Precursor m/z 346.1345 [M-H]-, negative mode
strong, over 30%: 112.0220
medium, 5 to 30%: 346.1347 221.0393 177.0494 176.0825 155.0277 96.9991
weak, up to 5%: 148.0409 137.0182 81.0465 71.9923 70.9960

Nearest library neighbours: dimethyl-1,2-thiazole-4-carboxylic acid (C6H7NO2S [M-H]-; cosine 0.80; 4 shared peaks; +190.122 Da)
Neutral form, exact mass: 347.1416
Formula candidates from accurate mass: C14H15F2N9 (-0.2 ppm), C16H21N5O2S (+0.5 ppm), C13H27F2NO3S2 (+5.0 ppm), C13H22ClF4N3O (+8.7 ppm); 63 CHNOPSFCl formulas within 10 ppm
Empirical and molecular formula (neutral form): C16H21N5O2S
Fragment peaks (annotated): 221.0393 C10H9N2O2S-; 177.0494 C9H9N2S-; 155.0277 C6H7N2OS-; 112.0220 C5H6NS-; 96.9991 C4H3NS-
Write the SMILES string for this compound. Cc1nsc(C)c1C(=O)NC1CCC(=O)N(C)C1c1ccnn1C
Which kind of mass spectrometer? Bruker timsTOF Pro 2
Energy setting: 40 eV
Collision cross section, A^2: 181.1
